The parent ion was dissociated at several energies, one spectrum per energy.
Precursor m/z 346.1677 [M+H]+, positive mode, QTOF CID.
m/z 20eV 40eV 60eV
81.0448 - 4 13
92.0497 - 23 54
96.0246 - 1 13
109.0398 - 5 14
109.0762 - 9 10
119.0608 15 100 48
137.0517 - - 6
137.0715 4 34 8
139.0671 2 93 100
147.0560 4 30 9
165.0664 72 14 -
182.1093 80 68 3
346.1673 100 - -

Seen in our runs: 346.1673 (C17H21FN5O2+) tops the low-energy scan, 139.0671 (C7H8FN2+) tops the high-energy scan.
fragments	182.1093 C9H13FN3+, 165.0664 C8H9N2O2+, 139.0671 C7H8FN2+, 137.0715 C7H9N2O+, 119.0608 C7H7N2+, 109.0762 C6H9N2+, 109.0398 C5H5N2O+, 96.0246 C5H3FN+
formula	C17H20FN5O2
smiles	O=C(c1c[nH]nc1C1CCOC1)N1CCN(c2ccc(F)cn2)CC1
